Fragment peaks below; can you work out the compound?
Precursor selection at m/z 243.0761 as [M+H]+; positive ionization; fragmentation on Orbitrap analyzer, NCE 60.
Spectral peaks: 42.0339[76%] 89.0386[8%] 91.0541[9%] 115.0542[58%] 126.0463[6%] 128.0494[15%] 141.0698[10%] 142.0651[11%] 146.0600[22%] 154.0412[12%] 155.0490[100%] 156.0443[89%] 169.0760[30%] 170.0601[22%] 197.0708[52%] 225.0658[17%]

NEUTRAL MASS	242.0691
PRECURSOR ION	C13H11N2O3+
FRAGMENTS	225.0658 C13H9N2O2+, 197.0708 C12H9N2O+, 169.0760 C11H9N2+, 91.0541 C7H7+, 89.0386 C7H5+
NEUTRAL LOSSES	H2O (water) to 225.0658, CH2O2 (formic acid (or H2O + CO)) to 197.0708
FORMULA	C13H10N2O3
RDBE	10
GROUPS	carboxylic acid, benzene ring, furan, pyrazole
SMILES	c1(-c2coc3ccccc23)nn(C)cc1C(=O)O
